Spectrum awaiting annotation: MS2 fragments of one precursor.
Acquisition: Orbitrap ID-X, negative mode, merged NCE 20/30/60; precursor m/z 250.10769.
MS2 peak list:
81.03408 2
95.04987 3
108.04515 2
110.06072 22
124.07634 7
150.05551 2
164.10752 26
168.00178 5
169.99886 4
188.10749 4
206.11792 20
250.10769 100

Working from [M-H]-: M = 250.10769 + 1.0073 = 251.1150 Da.
Q: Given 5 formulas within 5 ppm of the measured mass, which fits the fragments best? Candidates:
C7H18N5O3P +1.0 ppm, 66%
C11H19F2NOS -2.3 ppm, 64%
C13H17NO4 -3.2 ppm, 91%
Formula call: C13H17NO4 | -3.2 ppm | RDBE 6
Main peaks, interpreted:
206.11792 C12H16NO2-, loss of carbon dioxide (CO2)
188.10749 C12H14NO-, loss of CH2O3
164.10752 C10H14NO-, loss of C3H2O3
124.07634 C7H10NO-, loss of C6H6O3
110.06072 C6H8NO-, loss of C7H8O3
Fragments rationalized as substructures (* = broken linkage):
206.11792 *C1CCCCN1C(=O)c1oc(C)cc1C
The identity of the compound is o1c(C)cc(C)c1C(=O)N1CCCCC1C(=O)O, formula C13H17NO4.
